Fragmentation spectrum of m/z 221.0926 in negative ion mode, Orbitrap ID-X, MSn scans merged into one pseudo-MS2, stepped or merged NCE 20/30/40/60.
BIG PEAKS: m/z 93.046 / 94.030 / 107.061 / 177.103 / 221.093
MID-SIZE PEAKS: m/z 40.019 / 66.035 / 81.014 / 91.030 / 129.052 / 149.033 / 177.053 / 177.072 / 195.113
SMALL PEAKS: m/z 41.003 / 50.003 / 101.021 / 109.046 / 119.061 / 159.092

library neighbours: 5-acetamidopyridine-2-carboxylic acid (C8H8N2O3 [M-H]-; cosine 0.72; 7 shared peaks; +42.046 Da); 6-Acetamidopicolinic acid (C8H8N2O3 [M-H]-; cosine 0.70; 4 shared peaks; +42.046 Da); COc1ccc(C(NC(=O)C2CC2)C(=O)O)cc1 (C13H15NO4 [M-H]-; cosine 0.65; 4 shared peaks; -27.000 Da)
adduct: [M-H]-
formula: C11H14N2O3
fragments: 177.103 C10H13N2O-, 94.030 C5H4NO-, 93.046 C5H5N2-
neutral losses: CO2 (carbon dioxide) to 177.103
rdbe: 6
groups: carboxylic acid; alcohol; pyridine; pyrrolidine
smiles: OCC1CCCN1c1cc(C(=O)O)ccn1
